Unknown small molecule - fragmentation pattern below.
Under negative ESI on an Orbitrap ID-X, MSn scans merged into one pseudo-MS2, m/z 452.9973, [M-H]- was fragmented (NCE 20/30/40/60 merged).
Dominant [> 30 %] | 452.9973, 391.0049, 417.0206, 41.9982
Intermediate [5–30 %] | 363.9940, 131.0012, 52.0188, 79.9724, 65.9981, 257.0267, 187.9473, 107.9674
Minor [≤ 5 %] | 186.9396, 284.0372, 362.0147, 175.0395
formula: C18H15ClN2O6S2
groups: ketone, sulfonamide, benzene ring, thiophene, aryl chloride
smiles: Cc1cc2c(cc1CC(=O)c1sccc1S(=O)(=O)Nc1onc(C)c1Cl)OCO2
name: Sitaxsentan
